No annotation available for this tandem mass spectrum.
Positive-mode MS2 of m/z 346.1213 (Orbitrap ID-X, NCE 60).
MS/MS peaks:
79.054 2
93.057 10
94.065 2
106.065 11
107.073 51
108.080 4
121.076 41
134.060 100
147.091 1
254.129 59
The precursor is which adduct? [M+H]+
Ion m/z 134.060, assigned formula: C8H8NO+
How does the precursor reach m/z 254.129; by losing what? C2H4O2S
Which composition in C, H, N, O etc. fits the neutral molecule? C17H19N3O3S
Sum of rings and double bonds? 10
Structure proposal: Cc1ccc(CC(=O)Nc2cccc(N3CCCS3(=O)=O)c2)cn1
